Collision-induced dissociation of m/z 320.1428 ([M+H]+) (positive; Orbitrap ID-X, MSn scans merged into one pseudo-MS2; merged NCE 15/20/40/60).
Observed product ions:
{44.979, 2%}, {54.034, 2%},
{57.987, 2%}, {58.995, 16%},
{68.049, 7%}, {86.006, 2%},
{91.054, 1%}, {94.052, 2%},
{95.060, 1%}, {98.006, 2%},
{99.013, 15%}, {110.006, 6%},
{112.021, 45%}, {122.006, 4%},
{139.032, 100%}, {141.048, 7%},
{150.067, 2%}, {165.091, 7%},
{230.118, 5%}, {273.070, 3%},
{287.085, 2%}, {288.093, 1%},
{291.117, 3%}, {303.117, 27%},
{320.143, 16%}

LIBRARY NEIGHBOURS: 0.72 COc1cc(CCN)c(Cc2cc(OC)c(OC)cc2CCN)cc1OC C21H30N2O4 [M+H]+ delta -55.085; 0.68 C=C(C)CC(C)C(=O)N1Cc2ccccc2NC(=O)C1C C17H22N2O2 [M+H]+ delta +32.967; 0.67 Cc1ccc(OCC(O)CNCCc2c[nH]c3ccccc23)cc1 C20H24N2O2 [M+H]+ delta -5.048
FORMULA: C16H21N3O2S
SMILES: COc1ccc(CCNCc2cnc(SC)nc2)cc1OC
